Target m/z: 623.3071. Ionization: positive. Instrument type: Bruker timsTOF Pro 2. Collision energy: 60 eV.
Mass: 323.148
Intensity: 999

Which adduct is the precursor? [2M+Na]+
Give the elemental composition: C16H20N4O2
